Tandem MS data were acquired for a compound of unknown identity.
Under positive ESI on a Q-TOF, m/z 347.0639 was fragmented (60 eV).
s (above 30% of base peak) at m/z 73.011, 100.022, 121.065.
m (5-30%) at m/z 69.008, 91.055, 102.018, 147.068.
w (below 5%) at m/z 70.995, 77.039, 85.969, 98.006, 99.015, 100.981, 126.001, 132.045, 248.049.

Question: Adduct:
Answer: [M+H]+
Question: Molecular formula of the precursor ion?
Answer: C15H15N4O2S2+
Question: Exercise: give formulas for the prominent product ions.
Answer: 121.065 C8H9O+, 100.022 C4H6NS+, 99.015 C4H5NS+, 91.055 C7H7+, 77.039 C6H5+
Question: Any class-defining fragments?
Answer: 91.055 = benzyl/tropylium; 77.039 = phenyl
Question: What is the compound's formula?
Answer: C15H14N4O2S2
Question: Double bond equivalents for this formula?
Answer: 11
Question: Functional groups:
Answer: amide; methoxy; benzene ring; thiazole
Question: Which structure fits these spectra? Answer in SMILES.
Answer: COc1cccc(Cc2nnc(NC(=O)c3scnc3C)s2)c1
